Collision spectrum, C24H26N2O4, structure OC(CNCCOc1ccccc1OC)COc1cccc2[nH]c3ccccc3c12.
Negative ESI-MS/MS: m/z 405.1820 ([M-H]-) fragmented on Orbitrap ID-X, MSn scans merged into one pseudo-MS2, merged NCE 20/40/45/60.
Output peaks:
+++ (>30%): m/z 181.053 [C12H7NO-]
++ (5-30%): m/z 405.180 [C24H25N2O4-], 153.058 [C11H7N-]
+ (<5%): m/z 182.061 [C12H8NO-]
